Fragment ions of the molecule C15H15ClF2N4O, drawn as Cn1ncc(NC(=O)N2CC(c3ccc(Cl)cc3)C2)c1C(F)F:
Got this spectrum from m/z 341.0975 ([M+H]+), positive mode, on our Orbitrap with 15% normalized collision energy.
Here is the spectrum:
<mz>125.0152 151.0308 151.0612 154.0410 171.0675 174.0474 183.0676 321.0910 341.0969</mz>
<rel>15 65 14 33 3 3 10 100 9</rel>
<label>"C7H6Cl+" "C9H8Cl+" "C6H7N4O+" "C6H5FN3O+" "C6H8FN4O+" "C6H6F2N3O+" "C7H8FN4O+" "C15H15ClFN4O+" "C15H16ClF2N4O+"</label>
